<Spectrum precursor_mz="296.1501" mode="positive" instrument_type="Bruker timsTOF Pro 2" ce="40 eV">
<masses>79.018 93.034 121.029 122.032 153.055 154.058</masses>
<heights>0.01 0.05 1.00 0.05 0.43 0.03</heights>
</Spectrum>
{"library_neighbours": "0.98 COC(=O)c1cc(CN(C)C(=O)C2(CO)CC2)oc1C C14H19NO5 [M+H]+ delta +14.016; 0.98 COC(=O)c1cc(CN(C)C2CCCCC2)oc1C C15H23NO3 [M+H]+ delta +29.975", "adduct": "[M+H]+", "candidate_formulas": "C15H21NO5 (+2.9 ppm), C10H22ClN5O3 (+5.8 ppm), C15H22ClN3O (-7.8 ppm); 19 CHNOPSFCl formulas within 10 ppm", "formula": "C15H21NO5", "rdbe": "6", "name": "methyl 5-({1-[1-(hydroxymethyl)cyclobutyl]-N-methylformamido}methyl)-2-methylfuran-3-carboxylate", "smiles": "COC(=O)c1cc(CN(C)C(=O)C2(CO)CCC2)oc1C"}
